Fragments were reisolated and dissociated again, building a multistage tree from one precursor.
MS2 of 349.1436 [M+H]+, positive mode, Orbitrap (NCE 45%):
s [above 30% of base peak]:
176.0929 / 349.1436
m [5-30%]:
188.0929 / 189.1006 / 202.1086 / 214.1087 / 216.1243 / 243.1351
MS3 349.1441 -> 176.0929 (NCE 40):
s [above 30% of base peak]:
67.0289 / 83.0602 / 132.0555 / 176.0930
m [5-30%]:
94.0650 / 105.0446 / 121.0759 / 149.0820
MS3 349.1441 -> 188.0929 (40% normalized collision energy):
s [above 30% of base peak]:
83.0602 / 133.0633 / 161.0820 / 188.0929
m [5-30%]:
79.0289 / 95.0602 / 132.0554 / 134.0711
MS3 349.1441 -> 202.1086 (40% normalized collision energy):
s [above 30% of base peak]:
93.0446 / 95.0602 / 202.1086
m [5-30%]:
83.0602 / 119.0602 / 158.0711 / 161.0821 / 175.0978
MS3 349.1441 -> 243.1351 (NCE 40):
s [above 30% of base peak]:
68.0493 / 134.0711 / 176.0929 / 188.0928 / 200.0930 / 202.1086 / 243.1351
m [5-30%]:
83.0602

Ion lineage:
C15H21N6O2S+ -(C7H11NO2S)-> C8H10N5+
C15H21N6O2S+ -(C6H11NO2S)-> C9H10N5+
C15H21N6O2S+ -(C5H9NO2S)-> C10H12N5+
C15H21N6O2S+ -(C3H6O2S)-> C12H15N6+
Proposed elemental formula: C15H20N6O2S
Predicted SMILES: Cc1cnn(-c2cc(N3CCN(S(=O)(=O)C4CC4)CC3)ncn2)c1
